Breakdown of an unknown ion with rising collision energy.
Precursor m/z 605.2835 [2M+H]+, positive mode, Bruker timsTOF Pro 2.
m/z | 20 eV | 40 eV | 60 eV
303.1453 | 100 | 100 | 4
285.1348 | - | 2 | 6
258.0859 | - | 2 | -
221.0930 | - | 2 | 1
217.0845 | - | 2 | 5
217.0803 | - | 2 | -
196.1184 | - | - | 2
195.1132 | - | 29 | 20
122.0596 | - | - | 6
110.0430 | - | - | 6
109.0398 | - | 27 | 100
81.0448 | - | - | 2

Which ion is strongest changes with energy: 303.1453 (C15H19N4O3+) at the low end, 109.0398 (C5H5N2O+) at the high end.
1. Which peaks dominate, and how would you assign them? 303.1453 C15H19N4O3+, 195.1132 C10H15N2O2+, 109.0398 C5H5N2O+
2. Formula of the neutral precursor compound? C15H18N4O3
3. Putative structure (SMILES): Cc1nc(C(=O)Nc2ccc(OCC(=O)N(C)C)cc2)c[nH]1
